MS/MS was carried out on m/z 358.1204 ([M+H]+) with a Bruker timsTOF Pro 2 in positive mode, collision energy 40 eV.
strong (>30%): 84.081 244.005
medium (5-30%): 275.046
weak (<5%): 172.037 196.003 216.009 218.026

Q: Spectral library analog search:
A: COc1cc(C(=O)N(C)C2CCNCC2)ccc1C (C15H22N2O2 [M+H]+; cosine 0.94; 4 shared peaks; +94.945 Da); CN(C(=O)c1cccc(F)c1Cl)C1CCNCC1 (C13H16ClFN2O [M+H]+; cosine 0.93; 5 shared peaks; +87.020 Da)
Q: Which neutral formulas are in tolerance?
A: C12H20N7O2PS (-1.6 ppm), C16H18F3N3OS (+2.4 ppm), C15H17F6NO2 (-9.0 ppm); 89 CHNOPSFCl formulas within 10 ppm
Q: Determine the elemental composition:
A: C16H18F3N3OS
Q: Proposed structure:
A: Cc1c(C(=O)N(C)C2CCNCC2)sc2nc(C(F)(F)F)ccc12
